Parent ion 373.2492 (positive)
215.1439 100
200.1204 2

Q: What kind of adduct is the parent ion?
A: [M+H]+
Q: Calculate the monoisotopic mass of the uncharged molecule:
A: 372.2413
Q: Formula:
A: C22H32N2O3
Q: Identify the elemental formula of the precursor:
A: C22H33N2O3+
Q: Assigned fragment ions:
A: 215.1439 C15H19O+
Q: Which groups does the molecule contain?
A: amide, benzene ring, morpholine
Q: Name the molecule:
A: N-{[4-(5,5,8,8-tetramethyl-5,6,7,8-tetrahydronaphthalene-2-carbonyl)morpholin-2-yl]methyl}acetamide
Q: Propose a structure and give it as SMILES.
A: CC(=O)NCC1CN(C(=O)c2ccc3c(c2)C(C)(C)CCC3(C)C)CCO1
Q: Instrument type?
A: Bruker timsTOF Pro 2
Q: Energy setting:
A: 40 eV
Q: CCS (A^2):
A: 198.8
